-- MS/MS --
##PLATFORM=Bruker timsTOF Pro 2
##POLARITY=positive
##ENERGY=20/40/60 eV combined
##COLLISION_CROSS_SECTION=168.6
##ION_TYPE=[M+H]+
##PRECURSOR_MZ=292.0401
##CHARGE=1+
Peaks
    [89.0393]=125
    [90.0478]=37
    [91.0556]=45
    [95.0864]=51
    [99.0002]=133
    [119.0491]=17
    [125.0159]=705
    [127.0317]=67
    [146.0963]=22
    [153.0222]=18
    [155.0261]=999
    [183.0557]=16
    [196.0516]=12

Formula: C11H14ClNO4S
Structure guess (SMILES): COc1ccc(Cl)cc1CS(=O)(=O)C(C)C(N)=O
